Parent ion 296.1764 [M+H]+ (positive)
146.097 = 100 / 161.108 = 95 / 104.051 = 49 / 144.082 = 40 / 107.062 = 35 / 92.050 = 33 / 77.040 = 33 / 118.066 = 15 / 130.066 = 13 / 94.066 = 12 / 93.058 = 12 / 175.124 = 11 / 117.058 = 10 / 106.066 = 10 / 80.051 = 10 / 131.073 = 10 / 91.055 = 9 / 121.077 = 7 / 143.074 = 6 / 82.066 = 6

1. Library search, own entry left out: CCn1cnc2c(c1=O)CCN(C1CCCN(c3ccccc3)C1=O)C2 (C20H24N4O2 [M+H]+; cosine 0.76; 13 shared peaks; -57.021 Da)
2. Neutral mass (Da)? 295.1685
3. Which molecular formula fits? C18H21N3O
4. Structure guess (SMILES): CN(Cc1ccccn1)C1CCCN(c2ccccc2)C1=O
5. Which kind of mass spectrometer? Bruker timsTOF Pro 2
6. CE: 60 eV
7. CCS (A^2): 170.1
